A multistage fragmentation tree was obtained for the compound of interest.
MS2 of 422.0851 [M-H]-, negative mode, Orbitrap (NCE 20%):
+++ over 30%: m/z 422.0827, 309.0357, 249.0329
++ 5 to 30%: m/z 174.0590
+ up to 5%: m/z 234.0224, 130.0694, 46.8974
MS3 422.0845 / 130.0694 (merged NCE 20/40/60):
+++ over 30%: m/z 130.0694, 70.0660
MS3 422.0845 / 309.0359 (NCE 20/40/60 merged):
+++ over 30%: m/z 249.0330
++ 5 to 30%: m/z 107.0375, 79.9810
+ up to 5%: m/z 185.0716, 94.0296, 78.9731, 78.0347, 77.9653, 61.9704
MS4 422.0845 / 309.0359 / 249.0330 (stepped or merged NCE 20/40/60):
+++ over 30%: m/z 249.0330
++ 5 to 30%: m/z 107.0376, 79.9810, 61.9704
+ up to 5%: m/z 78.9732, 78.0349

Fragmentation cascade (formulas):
C18H20N3O5S2-, minus C12H8N2O5S gives C6H12NS-
C18H20N3O5S2-, minus C5H7NO2 gives C13H13N2O3S2-, minus C2H4S gives C11H9N2O3S-
{"formula": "C18H21N3O5S2", "smiles": "CC1(C)SCCN(S(=O)(=O)c2ccc(Oc3ccncc3)cc2)C1C(=O)NO", "name": "Prinomastat"}
